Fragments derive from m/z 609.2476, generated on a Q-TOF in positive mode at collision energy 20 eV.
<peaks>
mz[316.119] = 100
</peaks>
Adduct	[2M+Na]+
Formula	C13H16FN5O2
Fragments	316.119 C13H16FN5NaO2+
